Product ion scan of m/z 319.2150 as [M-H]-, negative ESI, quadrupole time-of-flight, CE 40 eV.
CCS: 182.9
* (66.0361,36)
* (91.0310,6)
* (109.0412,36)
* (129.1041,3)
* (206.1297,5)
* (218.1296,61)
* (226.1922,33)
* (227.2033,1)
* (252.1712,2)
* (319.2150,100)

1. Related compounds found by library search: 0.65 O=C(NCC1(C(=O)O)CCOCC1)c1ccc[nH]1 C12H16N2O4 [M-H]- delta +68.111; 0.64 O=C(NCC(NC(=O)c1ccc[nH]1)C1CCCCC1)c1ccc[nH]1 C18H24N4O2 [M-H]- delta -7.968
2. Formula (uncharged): C17H28N4O2
3. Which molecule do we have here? N-({1-[(tert-butylcarbamoyl)methyl]piperidin-4-yl}methyl)-1H-pyrrole-2-carboxamide
4. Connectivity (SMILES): CC(C)(C)NC(=O)CN1CCC(CNC(=O)c2ccc[nH]2)CC1
